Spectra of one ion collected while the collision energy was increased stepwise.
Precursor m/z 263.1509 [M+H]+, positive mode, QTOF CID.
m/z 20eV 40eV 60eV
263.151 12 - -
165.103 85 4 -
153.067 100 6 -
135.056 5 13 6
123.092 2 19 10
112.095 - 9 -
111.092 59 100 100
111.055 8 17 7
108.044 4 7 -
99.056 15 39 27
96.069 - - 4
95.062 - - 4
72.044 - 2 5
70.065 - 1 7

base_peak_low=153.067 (C7H9N2O2+); base_peak_high=111.092 (C6H11N2+)
FRAGMENTS	165.103 C9H13N2O+; 153.067 C7H9N2O2+; 135.056 C7H7N2O+; 123.092 C7H11N2+; 111.092 C6H11N2+; 111.055 C5H7N2O+; 99.056 C4H7N2O+
FORMULA	C13H18N4O2
SMILES	Cc1cc(NC(=O)CCn2nc(C)c(C)c2C)no1
